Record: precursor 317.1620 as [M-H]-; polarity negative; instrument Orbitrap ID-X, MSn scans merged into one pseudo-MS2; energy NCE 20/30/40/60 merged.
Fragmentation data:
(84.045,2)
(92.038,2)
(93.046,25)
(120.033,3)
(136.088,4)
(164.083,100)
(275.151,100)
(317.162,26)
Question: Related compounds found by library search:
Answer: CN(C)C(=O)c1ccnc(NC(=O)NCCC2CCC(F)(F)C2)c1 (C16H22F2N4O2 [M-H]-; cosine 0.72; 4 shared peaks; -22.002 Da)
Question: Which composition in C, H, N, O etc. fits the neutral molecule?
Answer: C16H22N4O3
Question: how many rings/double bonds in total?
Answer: 8
Question: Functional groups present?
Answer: amide, pyridine, piperidine
Question: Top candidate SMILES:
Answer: CC(=O)N1CCCC(C(=O)Nc2cc(C(=O)N(C)C)ccn2)C1
